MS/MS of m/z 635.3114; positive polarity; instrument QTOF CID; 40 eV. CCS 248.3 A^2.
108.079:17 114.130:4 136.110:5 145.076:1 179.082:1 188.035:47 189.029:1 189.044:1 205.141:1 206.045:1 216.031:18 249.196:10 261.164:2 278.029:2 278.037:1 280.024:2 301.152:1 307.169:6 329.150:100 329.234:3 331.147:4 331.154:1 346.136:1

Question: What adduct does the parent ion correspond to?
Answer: [2M+Na]+
Question: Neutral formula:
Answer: C13H26N2O4S
Question: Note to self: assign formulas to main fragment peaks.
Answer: 329.150 C13H26N2NaO4S+; 216.031 C6H11NNaO4S+; 188.035 C5H11NNaO3S+; 136.110 C7H15NNa+; 108.079 C5H11NNa+
Question: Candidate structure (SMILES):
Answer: CCC(C)C(NS(=O)(=O)N(C)C1CCCCC1)C(=O)O
Question: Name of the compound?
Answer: (2S,3S)-2-{[cyclohexyl(methyl)sulfamoyl]amino}-3-methylpentanoic acid
